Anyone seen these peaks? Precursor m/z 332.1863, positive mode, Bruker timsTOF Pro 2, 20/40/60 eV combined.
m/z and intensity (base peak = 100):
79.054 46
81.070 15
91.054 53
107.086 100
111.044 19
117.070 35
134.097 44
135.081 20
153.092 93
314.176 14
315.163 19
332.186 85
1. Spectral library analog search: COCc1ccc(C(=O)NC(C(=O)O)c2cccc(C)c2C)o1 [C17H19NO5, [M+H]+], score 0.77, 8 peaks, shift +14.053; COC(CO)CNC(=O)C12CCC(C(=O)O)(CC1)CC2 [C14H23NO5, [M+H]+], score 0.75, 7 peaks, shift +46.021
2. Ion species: [M+H]+
3. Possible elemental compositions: C16H26FNO5 (-1.4 ppm), C19H25NO4 (+2.0 ppm), C17H27F2NOS (+2.7 ppm), C14H25F4NO3 (+5.9 ppm), C20H26FNS (+6.1 ppm); 26 CHNOPSFCl formulas within 10 ppm
4. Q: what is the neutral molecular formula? C19H25NO4
5. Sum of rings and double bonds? 8
6. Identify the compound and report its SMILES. C12(C(=O)NC(CO)Cc3ccccc3)CCC(C(=O)O)(CC1)CC2
7. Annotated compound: 4-[(1-hydroxy-3-phenylpropan-2-yl)carbamoyl]bicyclo[2.2.2]octane-1-carboxylic acid
